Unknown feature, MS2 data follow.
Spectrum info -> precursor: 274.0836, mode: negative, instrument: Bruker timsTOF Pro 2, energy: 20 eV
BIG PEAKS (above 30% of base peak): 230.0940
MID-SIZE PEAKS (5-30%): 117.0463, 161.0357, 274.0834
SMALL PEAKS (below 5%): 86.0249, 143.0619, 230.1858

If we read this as [M-H]-, the neutral should be 274.0836 + 1.0073 = 275.0909 Da.
For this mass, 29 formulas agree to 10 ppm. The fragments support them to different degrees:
C13H13N3O4 +1.0 ppm, 99%
C6H19ClN5O3P -1.9 ppm, 99%
C10H14FN3O5 -3.2 ppm, 92%
Fragment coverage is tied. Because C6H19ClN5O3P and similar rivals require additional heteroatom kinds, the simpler C13H13N3O4 is chosen (+1.0 ppm; RDBE 9).
The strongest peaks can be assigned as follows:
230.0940 C12H12N3O2-, loss of carbon dioxide (CO2)
117.0463 C7H5N2-, loss of C6H7NO4
Compound: 4-(1H-indazole-3-carbonyl)morpholine-3-carboxylic acid. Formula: C13H13N3O4. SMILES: O=C(O)C1COCCN1C(=O)c1n[nH]c2ccccc12.
